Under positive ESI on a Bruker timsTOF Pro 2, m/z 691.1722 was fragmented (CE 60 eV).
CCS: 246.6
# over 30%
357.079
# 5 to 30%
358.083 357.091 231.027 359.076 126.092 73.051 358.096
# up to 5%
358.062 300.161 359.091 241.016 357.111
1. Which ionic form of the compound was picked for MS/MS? [2M+Na]+
2. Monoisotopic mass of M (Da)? 334.0900
3. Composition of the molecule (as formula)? C15H15FN4O2S
4. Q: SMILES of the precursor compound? N#Cc1cccnc1NCCNS(=O)(=O)Cc1ccccc1F
